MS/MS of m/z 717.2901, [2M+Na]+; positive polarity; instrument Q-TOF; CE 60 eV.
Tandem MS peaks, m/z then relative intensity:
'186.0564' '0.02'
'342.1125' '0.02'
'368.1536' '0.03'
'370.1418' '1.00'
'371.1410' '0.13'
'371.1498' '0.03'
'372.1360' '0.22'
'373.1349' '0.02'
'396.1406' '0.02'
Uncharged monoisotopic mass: 347.1513. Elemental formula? C17H22ClN5O. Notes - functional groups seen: amide, aniline nitrogen, benzene ring, aryl chloride. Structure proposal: Clc1ccc(NCC)c(C(=O)NCCc2nnc3n2CCCC3)c1.
